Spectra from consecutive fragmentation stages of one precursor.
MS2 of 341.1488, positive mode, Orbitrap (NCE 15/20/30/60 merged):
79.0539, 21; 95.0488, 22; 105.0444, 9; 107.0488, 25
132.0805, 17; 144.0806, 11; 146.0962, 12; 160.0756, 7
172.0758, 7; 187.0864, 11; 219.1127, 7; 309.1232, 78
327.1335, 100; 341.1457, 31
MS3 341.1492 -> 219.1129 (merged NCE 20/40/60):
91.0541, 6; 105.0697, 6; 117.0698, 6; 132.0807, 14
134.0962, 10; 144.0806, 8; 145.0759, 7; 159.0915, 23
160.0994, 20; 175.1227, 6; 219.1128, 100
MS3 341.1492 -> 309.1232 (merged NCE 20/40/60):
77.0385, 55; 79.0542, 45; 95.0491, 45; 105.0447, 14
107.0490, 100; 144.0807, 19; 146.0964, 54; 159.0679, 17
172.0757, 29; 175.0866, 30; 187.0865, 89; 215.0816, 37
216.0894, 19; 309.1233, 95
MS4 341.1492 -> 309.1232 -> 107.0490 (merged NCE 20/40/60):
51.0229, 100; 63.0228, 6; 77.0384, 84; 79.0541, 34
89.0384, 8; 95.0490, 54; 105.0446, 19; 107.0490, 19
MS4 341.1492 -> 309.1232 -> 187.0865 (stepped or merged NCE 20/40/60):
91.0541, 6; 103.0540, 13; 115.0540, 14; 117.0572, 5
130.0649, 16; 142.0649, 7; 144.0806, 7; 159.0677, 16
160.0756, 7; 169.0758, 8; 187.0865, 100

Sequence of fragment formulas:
C19H21N2O4+ -(C7H6O2)-> C12H15N2O2+
C19H21N2O4+ -(CH4O)-> C18H17N2O3+ -(C11H10N2O2)-> C7H7O+
C19H21N2O4+ -(CH4O)-> C18H17N2O3+ -(C7H6O2)-> C11H11N2O+
Determine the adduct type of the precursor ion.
[M+H]+
What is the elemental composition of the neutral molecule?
C19H20N2O4
Molecular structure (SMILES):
COC(=O)N1CCc2ccc(NC(=O)COc3ccccc3)cc2C1
